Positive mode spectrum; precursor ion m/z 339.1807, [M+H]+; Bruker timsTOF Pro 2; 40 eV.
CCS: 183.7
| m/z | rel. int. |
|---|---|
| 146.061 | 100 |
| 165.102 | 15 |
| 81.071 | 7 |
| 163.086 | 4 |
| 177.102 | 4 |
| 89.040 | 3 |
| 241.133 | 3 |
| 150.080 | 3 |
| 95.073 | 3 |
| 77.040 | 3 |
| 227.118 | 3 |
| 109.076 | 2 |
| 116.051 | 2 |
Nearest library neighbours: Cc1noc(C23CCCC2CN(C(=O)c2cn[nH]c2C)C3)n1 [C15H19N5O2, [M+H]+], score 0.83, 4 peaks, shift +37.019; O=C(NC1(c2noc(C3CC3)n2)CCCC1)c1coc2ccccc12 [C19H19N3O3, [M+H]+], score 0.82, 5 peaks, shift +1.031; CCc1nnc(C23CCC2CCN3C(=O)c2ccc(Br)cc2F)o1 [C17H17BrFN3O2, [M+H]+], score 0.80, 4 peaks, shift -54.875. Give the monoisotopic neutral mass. 338.1743. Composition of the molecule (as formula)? C19H22N4O2. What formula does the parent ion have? C19H23N4O2+. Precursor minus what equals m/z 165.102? C10H10N2O. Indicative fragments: 77.040 = phenyl. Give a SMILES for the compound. COc1cc(CN2CCC3(CC2)CC3c2nnc(C)o2)ccc1C#N.
